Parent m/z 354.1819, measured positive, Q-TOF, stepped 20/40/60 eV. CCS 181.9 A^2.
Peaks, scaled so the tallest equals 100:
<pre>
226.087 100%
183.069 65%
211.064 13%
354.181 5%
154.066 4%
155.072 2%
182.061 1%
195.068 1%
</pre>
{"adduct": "[M+H]+", "neutral_mass": "353.1739", "precursor_ion": "C20H24N3O3+", "fragments": "226.087 C14H12NO2+; 211.064 C13H9NO2+; 183.069 C12H9NO+", "formula": "C20H23N3O3", "rdbe": "11", "groups": "amide, lactam, methoxy, aniline nitrogen, benzene ring", "smiles": "COc1ccc(Nc2ccccc2C(=O)N2CCNC(=O)CC2C)cc1"}
